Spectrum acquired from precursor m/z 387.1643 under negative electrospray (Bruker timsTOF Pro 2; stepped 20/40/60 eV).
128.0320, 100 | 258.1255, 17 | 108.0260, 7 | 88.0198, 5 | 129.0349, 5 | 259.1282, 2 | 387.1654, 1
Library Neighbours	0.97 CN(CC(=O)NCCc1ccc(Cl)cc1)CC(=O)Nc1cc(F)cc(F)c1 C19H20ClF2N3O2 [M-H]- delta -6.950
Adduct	[M-H]-
Formula	C20H22F2N4O2
Smiles	O=C(CN1CCCCC1C(=O)Nc1cc(F)cc(F)c1)NCc1cccnc1
Name	N-(3,5-difluorophenyl)-1-({[(pyridin-3-yl)methyl]carbamoyl}methyl)piperidine-2-carboxamide
